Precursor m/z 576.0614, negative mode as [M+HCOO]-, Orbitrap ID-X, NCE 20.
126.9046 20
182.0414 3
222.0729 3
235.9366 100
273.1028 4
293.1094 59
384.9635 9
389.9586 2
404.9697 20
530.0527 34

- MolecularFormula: C21H21F3IN3O2
- Structural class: Benzenoids > Benzene and substituted derivatives > Benzoic acids and derivatives
- Output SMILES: O=C(c1ccc(F)c(F)c1Nc1ccc(I)cc1F)N1CC(O)(C2CCCCN2)C1
- So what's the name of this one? Cobimetinib
